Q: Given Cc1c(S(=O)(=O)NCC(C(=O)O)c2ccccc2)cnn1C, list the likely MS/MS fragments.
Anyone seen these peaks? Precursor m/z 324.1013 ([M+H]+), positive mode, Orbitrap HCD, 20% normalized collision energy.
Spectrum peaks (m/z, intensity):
- productMz 79.0207, intensity 3
- productMz 97.0756, intensity 7
- productMz 147.0909, intensity 2
- productMz 159.0217, intensity 100
- productMz 177.0324, intensity 27
- productMz 188.0483, intensity 75
- productMz 278.0955, intensity 10
